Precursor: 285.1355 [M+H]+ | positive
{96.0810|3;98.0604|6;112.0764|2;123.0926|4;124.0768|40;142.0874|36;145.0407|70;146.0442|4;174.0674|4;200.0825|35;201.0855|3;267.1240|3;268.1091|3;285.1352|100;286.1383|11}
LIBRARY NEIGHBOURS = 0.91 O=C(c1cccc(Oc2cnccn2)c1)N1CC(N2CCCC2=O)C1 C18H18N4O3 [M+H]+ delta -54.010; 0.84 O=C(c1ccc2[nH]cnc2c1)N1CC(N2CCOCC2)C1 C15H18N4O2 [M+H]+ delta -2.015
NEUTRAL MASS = 284.1273
CANDIDATE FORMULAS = C12H17FN4O3 (-0.9 ppm), C15H16N4O2 (+3.2 ppm), C10H22FN2O4P (-6.7 ppm); 26 CHNOPSFCl formulas within 10 ppm
FORMULA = C15H16N4O2
FRAGMENTS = 200.0825 C11H10N3O+, 145.0407 C8H5N2O+, 124.0768 C7H10NO+
RDBE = 10
SMILES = O=C(c1cccc2cn[nH]c12)N1CC(N2CCCC2=O)C1
INSTRUMENT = Bruker timsTOF Pro 2
COLLISION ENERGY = 20 eV
